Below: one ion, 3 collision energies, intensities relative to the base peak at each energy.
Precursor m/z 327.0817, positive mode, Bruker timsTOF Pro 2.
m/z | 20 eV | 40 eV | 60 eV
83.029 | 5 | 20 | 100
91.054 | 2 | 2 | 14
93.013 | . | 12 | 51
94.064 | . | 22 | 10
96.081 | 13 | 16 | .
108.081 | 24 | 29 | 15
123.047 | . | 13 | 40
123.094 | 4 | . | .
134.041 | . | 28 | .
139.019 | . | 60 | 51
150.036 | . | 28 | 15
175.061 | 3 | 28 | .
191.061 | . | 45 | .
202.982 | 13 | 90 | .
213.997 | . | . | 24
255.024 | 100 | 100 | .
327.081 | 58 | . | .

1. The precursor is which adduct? [M+H]+
2. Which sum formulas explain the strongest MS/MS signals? 255.024 C10H8FN2O3S+; 213.997 C8H5FNO3S+; 202.982 C7H4FO4S+; 139.019 C7H4FO2+; 108.081 C7H10N+; 96.081 C6H10N+; 94.064 C6H8N+; 93.013 C6H2F+
3. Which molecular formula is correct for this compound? C14H15FN2O4S
4. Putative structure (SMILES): N#CCCN(CC1CC1)S(=O)(=O)c1ccc(C(=O)O)cc1F
